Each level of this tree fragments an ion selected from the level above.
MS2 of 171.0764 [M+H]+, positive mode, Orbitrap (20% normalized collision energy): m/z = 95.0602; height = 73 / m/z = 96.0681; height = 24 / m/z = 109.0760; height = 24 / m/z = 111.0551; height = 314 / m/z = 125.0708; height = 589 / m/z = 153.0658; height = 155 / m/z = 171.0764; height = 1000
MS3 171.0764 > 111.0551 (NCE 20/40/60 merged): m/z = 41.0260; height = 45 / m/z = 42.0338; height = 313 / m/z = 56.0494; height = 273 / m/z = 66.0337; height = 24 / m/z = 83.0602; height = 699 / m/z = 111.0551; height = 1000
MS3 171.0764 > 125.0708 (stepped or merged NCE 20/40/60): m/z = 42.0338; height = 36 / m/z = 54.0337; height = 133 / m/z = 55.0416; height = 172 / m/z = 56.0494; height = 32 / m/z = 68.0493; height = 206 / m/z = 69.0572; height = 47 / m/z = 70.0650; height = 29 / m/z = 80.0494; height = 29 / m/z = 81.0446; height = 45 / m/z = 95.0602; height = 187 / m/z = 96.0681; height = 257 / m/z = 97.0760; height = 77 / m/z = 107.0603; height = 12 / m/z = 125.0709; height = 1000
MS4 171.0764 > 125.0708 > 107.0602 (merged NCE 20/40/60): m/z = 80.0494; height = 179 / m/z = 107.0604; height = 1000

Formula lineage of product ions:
C7H11N2O3+ -(C2H4O2)-> C5H7N2O+
C7H11N2O3+ -(CH2O2)-> C6H9N2O+ -(H2O)-> C6H7N2+
{"formula": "C7H10N2O3", "smiles": "n1(C)cc(CC(O)C(=O)O)cn1", "name": "2-hydroxy-3-(1-methyl-1H-pyrazol-4-yl)propanoic acid"}
